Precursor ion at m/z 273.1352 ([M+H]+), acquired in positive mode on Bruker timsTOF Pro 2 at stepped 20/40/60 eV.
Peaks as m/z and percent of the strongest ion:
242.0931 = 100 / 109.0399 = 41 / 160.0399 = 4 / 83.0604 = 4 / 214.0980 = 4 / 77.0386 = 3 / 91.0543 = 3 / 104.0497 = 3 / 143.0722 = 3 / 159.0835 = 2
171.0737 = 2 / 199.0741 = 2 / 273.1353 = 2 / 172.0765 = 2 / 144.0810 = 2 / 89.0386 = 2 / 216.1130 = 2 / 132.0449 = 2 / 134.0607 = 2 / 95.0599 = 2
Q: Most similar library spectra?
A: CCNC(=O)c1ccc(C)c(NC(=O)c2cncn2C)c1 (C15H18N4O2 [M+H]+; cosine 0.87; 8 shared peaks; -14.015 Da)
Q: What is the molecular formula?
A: C14H16N4O2
Q: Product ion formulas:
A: 242.0931 C13H12N3O2+; 214.0980 C12H12N3O+; 160.0399 C9H6NO2+; 109.0399 C5H5N2O+; 83.0604 C4H7N2+
Q: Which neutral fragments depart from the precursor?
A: CH5N (methylamine) to 242.0931
Q: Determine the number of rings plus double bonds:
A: 9
Q: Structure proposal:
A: CNC(=O)c1ccc(C)c(NC(=O)c2ccnn2C)c1
